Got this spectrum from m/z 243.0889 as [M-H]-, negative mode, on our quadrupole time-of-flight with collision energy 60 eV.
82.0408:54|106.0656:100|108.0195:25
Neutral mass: 244.0960
Candidate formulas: C12H12N4O2 (+0.6 ppm), C10H17N2O3P (-6.2 ppm), C11H17ClN2O2 (-6.9 ppm); 16 CHNOPSFCl formulas within 10 ppm
Write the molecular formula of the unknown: C12H12N4O2
Note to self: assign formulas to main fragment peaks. 108.0195 C4H2N3O-, 106.0656 C7H8N-, 82.0408 C3H4N3-
Rings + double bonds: 9
Best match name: N'-(3-methylphenyl)-N-(1H-pyrazol-3-yl)ethanediamide
Inferred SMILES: c1c(C)cccc1NC(=O)C(=O)Nc1cc[nH]n1
